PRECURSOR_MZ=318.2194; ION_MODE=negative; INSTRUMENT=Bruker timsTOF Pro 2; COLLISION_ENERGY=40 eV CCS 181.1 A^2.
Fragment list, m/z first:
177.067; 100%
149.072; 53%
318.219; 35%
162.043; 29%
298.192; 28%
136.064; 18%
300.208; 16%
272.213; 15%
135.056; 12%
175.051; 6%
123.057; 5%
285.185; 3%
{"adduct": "[M-H]-", "fragments": "300.208 C18H26N3O-, 272.213 C17H26N3-, 177.067 C9H9N2O2-, 175.051 C9H7N2O2-, 162.043 C8H6N2O2-, 149.072 C8H9N2O-, 136.064 C7H8N2O-, 135.056 C7H7N2O-", "formula": "C18H29N3O2", "smiles": "Cc1nc(C)c(CCC(=O)NCC2CCCCCCC2)c(=O)[nH]1", "name": "N-(cyclooctylmethyl)-3-(2,4-dimethyl-6-oxo-1,6-dihydropyrimidin-5-yl)propanamide"}
